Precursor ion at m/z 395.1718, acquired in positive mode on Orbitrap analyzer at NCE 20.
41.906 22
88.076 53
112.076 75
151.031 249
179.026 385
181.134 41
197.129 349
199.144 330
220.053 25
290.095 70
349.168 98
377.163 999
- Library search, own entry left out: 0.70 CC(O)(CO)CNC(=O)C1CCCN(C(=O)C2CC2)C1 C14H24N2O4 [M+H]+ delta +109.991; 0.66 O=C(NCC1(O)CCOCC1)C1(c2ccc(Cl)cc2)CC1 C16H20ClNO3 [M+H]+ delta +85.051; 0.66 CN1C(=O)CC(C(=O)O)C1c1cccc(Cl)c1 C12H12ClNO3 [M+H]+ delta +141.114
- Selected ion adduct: [M+H]+
- Give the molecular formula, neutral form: C20H27ClN2O4
- Neutral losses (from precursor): H2O (water) to 377.163
- How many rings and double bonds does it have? 8
- Notes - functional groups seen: amide, alcohol, benzene ring, piperidine, morpholine, aryl chloride
- Top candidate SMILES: CCC(O)(C(=O)N1CCC(C(=O)N2CCOCC2)CC1)c1cccc(Cl)c1
